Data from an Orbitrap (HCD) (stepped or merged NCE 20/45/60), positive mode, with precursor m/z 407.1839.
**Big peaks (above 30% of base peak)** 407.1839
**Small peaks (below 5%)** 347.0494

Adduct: [M+Na]+
Formula: C24H24N4O
